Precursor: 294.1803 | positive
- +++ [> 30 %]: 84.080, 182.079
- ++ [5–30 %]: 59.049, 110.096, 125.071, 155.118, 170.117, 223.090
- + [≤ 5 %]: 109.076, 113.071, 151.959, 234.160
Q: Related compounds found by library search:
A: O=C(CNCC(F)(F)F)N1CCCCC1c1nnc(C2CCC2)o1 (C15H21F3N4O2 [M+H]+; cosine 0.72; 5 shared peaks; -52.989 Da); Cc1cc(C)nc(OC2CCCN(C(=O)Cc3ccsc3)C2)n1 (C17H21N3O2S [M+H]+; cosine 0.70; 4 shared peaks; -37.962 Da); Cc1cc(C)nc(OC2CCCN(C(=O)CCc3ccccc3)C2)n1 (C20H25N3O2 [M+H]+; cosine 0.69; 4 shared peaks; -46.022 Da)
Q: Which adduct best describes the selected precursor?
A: [M+H]+
Q: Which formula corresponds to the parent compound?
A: C15H23N3O3
Q: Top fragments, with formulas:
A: 234.160 C13H20N3O+; 170.117 C9H16NO2+; 125.071 C6H9N2O+; 110.096 C7H12N+; 109.076 C6H9N2+; 84.080 C5H10N+; 59.049 C3H7O+
Q: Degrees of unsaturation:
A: 6
Q: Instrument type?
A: Orbitrap ID-X
Q: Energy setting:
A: NCE 30%
